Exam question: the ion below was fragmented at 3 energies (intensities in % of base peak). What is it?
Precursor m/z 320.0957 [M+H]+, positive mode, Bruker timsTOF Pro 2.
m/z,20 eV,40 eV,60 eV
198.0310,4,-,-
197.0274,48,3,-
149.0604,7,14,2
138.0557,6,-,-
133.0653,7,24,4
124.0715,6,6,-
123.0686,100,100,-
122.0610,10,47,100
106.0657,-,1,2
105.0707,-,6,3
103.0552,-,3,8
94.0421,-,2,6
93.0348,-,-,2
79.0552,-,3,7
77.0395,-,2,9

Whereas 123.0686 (C7H9NO+) is the most intense fragment under gentle conditions, 122.0610 (C7H8NO+) prevails under harsh ones.
MS2 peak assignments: 197.0274 C9H9O3S+; 133.0653 C9H9O+; 123.0686 C7H9NO+; 122.0610 C7H8NO+
So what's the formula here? C16H17NO4S
What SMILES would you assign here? CC1Cc2cc(S(=O)(=O)N(C)c3cccc(O)c3)ccc2O1
